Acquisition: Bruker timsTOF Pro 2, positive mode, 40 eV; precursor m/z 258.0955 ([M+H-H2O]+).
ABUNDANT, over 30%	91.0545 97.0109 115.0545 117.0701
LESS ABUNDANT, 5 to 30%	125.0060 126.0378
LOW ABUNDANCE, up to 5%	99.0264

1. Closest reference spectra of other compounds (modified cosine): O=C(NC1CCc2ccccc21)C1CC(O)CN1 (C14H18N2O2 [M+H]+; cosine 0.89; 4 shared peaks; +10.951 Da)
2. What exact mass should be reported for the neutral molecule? 275.0980
3. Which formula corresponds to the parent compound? C15H17NO2S
4. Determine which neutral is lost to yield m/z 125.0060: C9H11N
5. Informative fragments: 91.0545 = benzyl/tropylium
6. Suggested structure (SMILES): O=C(Cc1cccs1)NCC(O)Cc1ccccc1
